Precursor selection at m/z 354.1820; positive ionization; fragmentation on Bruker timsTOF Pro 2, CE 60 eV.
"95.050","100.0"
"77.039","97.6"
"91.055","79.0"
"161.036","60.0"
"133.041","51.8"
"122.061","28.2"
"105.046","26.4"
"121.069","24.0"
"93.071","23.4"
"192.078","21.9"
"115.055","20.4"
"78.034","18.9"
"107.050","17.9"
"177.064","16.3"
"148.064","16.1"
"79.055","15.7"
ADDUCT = [M+H]+
CANDIDATE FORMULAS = C20H23N3O3 (+2.2 ppm), C11H28N7O2PS (-4.4 ppm), C18H20FN7 (-4.8 ppm), C15H23F4N3O2 (+5.9 ppm), C10H24ClF4N7 (+8.3 ppm); 46 CHNOPSFCl formulas within 10 ppm
FORMULA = C20H23N3O3
SMILES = Cc1cc(C(=O)N2CCCCCC2c2ccc(C)o2)c2c(C)noc2n1
